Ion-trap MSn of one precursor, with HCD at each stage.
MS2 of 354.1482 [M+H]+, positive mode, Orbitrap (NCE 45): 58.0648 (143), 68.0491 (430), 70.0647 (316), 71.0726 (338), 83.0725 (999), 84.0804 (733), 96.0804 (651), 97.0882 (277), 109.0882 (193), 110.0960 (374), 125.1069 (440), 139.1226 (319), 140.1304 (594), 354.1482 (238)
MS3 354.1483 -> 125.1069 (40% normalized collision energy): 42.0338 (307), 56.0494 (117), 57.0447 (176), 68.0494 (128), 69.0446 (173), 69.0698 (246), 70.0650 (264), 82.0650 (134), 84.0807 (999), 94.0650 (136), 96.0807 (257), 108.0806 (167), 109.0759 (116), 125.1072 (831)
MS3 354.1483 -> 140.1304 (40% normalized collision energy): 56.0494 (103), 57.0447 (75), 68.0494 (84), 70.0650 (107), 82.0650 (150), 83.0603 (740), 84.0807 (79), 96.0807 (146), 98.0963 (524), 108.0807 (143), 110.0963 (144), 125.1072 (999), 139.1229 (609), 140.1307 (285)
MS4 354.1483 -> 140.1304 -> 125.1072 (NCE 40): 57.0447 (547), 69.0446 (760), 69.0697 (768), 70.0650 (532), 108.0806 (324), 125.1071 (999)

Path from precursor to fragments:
C16H24N3O4S+ -(C9H11NO4S)-> C7H13N2+
C16H24N3O4S+ -(C8H8NO4S)-> C8H16N2+ -(CH3)-> C7H13N2+
Q: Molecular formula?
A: C16H23N3O4S
Q: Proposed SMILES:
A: CN(C1CN2CCC1CC2)S(=O)(=O)c1cc(C)cc([N+](=O)[O-])c1C
